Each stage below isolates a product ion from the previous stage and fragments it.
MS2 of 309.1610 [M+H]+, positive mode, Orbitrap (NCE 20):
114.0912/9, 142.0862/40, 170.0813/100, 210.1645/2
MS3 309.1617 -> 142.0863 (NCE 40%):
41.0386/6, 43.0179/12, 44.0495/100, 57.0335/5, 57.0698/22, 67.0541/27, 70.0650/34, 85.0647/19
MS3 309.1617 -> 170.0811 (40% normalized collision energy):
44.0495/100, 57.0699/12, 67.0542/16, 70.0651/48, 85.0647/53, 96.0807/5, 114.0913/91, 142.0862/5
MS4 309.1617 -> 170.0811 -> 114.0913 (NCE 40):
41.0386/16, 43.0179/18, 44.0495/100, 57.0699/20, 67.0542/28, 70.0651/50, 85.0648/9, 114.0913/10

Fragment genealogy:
C16H22FN2O3+ -(C9H10FNO)-> C7H12NO2+
C16H22FN2O3+ -(C8H10FN)-> C8H12NO3+ -(C2O2)-> C6H12NO+
Best-fit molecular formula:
C16H21FN2O3
Compound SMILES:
Cc1ccc(CNC(=O)CN2CCCCC(O)C2=O)cc1F
